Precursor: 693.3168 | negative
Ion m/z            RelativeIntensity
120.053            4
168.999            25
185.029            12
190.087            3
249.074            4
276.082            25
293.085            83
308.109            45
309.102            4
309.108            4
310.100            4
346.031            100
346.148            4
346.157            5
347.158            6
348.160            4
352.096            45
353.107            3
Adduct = [2M-H]-
Formula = C21H21N3O2
Smiles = COc1ccc(C2CC2C(=O)NCc2ncc(-c3ccccc3)[nH]2)cc1
Instrument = Bruker timsTOF Pro 2
Collision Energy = stepped 20/40/60 eV
